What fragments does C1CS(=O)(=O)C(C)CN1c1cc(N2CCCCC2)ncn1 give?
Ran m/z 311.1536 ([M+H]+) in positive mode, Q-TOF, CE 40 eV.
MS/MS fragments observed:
mz,intensity,formula
311.1536,100,C14H23N4O2S+
247.1927,46,C14H23N4+
245.1769,18,C14H21N4+
217.1455,12,C12H17N4+
205.1453,10,C11H17N4+
192.1483,11,
191.1296,19,C10H15N4+
178.1267,15,
